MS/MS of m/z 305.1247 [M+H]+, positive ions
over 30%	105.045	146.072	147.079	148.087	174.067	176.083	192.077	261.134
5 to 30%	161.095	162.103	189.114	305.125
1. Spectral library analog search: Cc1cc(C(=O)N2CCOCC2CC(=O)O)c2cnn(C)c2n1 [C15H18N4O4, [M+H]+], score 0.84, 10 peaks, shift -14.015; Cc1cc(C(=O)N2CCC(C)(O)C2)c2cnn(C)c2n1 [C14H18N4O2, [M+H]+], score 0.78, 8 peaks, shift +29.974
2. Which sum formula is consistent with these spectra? C14H16N4O4
3. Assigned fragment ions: 176.083 C9H10N3O+; 148.087 C8H10N3+; 146.072 C8H8N3+
4. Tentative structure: Cc1cc(C(=O)N2CCOCC2C(=O)O)c2cnn(C)c2n1
5. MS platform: Bruker timsTOF Pro 2
6. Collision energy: 40 eV
7. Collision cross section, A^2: 171.0
